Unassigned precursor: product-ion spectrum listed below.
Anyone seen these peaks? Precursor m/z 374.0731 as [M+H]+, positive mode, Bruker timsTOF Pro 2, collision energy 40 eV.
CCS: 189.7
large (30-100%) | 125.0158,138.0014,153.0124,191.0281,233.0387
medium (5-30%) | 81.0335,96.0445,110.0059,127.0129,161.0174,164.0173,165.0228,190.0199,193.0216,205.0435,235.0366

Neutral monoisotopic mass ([M+H]+): 374.0731 - 1.0073 = 373.0658 Da
Considering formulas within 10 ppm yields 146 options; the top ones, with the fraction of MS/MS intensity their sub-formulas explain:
C13H13F2N5O4S +0.5 ppm, 100%
C18H16ClN3O2S +1.7 ppm, 100%
C16H15N5O2S2 -2.4 ppm, 100%
Coverage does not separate C18H16ClN3O2S from C16H15N5O2S2; the formula is C18H16ClN3O2S (+1.7 ppm, RDBE 12).
Identify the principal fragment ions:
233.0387 C11H9N2O2S+, loss of C7H8ClN
191.0281 C9H7N2OS+, loss of C9H10ClNO
153.0124 C6H5N2OS+, loss of C12H12ClNO
138.0014 C6H4NOS+, loss of C12H13ClN2O
125.0158 C7H6Cl+, loss of C11H11N3O2S; chlorobenzyl
110.0059 C5H4NS+, loss of C13H13ClN2O2
96.0445 C5H6NO+, loss of C13H11ClN2OS
Annotated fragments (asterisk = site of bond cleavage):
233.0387 *C(=O)c1cccnc1SCc1cc(C)on1
191.0281 *c1cc(CSc2ncccc2*)no1
153.0124 *NC(=O)c1cccnc1S*
138.0014 *Sc1ncccc1C(*)=O
Spectrum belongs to N-[(3-chlorophenyl)methyl]-2-{[(5-methyl-1,2-oxazol-3-yl)methyl]sulfanyl}pyridine-3-carboxamide (C18H16ClN3O2S); structure given as Cc1cc(CSc2ncccc2C(=O)NCc2cccc(Cl)c2)no1.
